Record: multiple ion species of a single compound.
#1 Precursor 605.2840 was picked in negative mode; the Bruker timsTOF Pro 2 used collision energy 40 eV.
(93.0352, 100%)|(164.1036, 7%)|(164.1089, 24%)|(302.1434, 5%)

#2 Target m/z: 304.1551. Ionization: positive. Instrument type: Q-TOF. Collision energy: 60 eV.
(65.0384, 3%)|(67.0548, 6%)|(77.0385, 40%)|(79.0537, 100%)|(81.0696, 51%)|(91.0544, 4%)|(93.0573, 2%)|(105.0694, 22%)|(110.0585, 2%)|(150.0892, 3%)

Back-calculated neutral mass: 303.1456 from 605.2840 as [2M-H]-, 303.1478 from 304.1551 as [M+H]+.
FORMULA: C17H21NO4
FRAGMENTS: from the [M+H]+ precursor, 105.0694 C8H9+, 81.0696 C6H9+, 79.0537 C6H7+, 77.0385 C6H5+, 67.0548 C5H7+
SMILES: CC(COc1ccccc1)(NC(=O)C1CC1C1CC1)C(=O)O
